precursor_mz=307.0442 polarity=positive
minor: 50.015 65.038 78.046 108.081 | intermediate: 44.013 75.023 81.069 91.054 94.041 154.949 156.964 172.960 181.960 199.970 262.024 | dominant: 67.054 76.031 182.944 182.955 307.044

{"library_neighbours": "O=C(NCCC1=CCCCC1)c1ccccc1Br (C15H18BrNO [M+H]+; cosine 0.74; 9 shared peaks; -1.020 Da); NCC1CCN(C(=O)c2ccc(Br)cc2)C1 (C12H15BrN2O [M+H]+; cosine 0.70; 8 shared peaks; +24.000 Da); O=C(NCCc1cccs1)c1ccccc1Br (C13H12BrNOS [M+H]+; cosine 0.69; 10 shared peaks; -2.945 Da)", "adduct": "[M+H]+", "formula": "C14H15BrN2O", "smiles": "O=C(NN=C1CC2CCC1C2)c1ccccc1Br", "instrument": "Orbitrap ID-X, MSn scans merged into one pseudo-MS2", "collision_energy": "NCE 20/40/45/60 merged"}
